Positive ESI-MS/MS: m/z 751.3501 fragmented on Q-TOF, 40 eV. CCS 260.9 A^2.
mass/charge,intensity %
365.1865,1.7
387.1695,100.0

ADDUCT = [2M+Na]+
FORMULA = C19H25FN2O4
FRAGMENTS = 387.1695 C19H25FN2NaO4+
